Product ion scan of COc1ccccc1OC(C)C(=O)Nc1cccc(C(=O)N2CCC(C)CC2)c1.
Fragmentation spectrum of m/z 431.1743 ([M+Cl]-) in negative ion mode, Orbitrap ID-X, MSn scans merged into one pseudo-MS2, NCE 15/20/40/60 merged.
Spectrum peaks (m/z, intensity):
# DOMINANT (> 30 %)
116.0503	311.0702
# INTERMEDIATE (5–30 %)
395.1976
